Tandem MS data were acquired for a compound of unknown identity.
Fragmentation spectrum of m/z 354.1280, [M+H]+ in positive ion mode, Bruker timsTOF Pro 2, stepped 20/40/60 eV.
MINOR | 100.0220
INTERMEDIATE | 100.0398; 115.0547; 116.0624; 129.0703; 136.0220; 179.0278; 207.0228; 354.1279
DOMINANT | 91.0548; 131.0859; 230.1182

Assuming [M+H]+, subtracting the adduct gives 354.1280 - 1.0073 = 353.1207 Da for the neutral.
80 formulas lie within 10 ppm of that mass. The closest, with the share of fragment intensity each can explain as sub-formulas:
C16H20FN3O3S -0.6 ppm, 100%
C19H19N3O2S +2.6 ppm, 100%
C18H21ClFNO3 +3.7 ppm, 95%
C9H17F2N9O2S +3.8 ppm, 95%
Result: C19H19N3O2S (+2.6 ppm, RDBE 12). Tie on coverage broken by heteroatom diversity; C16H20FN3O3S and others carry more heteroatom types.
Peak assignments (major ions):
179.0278 C8H7N2OS+, loss of C11H13NO
131.0859 C10H11+, loss of C9H9N3O2S
129.0703 C10H9+, loss of C9H11N3O2S
116.0624 C9H8+, loss of C10H12N3O2S
91.0548 C7H7+, loss of C12H13N3O2S; benzyl/tropylium
Substructure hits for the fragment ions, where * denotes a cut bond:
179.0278 *CCc1nc(-c2cccs2)no1
131.0859 *CCC(*)Cc1ccccc1
129.0703 *CCC(*)Cc1ccccc1
116.0624 *CC(*)Cc1ccccc1
Note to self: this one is O=C(CCc1nc(-c2cccs2)no1)N1CCC1Cc1ccccc1, C19H19N3O2S.
